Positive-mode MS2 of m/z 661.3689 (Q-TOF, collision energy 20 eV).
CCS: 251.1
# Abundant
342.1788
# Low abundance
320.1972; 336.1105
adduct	[2M+Na]+
formula	C17H25N3O3
